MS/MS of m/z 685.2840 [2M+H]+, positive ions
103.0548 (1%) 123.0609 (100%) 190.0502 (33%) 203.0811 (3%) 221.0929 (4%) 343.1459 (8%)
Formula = C19H19FN2O3
Smiles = Cc1cc(F)ccc1CN(C)C(=O)c1ccc2c(c1)C(=O)NCCO2
Instrument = Bruker timsTOF Pro 2
Collision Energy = 60 eV
Ccs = 247.6
